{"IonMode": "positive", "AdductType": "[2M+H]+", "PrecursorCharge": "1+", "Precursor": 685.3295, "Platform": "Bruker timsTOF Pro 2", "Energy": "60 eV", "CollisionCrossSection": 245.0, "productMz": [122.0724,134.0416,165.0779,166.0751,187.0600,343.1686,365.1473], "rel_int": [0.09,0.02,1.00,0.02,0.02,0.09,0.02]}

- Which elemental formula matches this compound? C17H19FN6O
- Can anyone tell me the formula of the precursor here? C34H39F2N12O2+
- SMILES: n12c(nnc1CNC(=O)N(CC)Cc1ccc(C#N)cc1F)CCC2
